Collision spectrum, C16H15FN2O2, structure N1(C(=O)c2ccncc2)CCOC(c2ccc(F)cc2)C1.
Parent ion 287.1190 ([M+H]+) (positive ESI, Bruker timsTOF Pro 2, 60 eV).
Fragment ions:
s, over 30%: 79.042, 80.050 | m, 5 to 30%: 78.035, 92.050, 93.058, 94.066, 109.046 [C7H6F+] | w, up to 5%: 77.039, 96.046, 103.054 [C8H7+], 104.050, 105.045, 106.066, 108.045, 119.061 [C7H7N2+], 121.077 [C7H9N2+], 135.054 [C7H7N2O+]
CCS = 174.2
